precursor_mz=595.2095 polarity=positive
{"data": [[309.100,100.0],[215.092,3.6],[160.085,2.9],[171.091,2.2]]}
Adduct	[2M+Na]+
Neutral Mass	286.1100
Formula	C11H18N4O3S
Smiles	CCS(=O)(=O)NCC(=O)N1CCCC1c1ccn[nH]1
Name	N-{2-oxo-2-[2-(1H-pyrazol-5-yl)pyrrolidin-1-yl]ethyl}ethane-1-sulfonamide
Instrument	Bruker timsTOF Pro 2
Collision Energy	60 eV
Ccs	273.2
